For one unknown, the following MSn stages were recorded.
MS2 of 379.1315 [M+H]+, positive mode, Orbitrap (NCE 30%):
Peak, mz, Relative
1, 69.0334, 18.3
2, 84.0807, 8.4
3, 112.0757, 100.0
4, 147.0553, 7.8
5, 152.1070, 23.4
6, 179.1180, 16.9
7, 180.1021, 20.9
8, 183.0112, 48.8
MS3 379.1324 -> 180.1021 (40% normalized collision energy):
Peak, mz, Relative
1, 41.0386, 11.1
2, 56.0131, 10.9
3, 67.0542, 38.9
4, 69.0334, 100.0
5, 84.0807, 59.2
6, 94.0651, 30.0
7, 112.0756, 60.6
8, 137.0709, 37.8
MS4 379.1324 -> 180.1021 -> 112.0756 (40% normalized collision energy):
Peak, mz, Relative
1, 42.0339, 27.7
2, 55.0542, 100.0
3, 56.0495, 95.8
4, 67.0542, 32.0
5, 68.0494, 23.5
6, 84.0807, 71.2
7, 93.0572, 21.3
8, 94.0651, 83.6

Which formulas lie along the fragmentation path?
C18H23N2O5S+ -(C8H9NO3S)-> C10H14NO2+ -(C4H4O)-> C6H10NO+
formula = C18H22N2O5S
smiles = O=C(NS(=O)(=O)c1ccc2c(c1)CCO2)C1CCN(C(=O)C2CC2)CC1
